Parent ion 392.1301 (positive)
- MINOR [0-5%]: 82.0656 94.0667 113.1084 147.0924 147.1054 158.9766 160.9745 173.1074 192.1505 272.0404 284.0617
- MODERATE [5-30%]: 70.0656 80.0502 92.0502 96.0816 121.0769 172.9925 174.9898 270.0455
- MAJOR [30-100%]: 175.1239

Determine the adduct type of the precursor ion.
[M+H]+
Neutral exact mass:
391.1218
Which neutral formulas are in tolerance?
C18H22ClN5OS (-1.4 ppm), C20H23Cl2N3O (+2.6 ppm), C13H16F3N7O4 (+3.2 ppm), C17H27FNO2PS2 (+6.0 ppm); 131 CHNOPSFCl formulas within 10 ppm
Empirical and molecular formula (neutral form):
C20H23Cl2N3O
Determine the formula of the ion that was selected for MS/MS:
C20H24Cl2N3O+
For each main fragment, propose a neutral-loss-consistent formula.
270.0455 C13H14Cl2NO+, 175.1239 C11H15N2+, 172.9925 C8H7Cl2+, 92.0502 C6H6N+, 80.0502 C5H6N+
SMILES:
O=C(CCc1ccc(Cl)cc1Cl)NC1CCN(Cc2ccncc2)CC1
Instrument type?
Bruker timsTOF Pro 2
Which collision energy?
40 eV
Collision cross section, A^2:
185.3
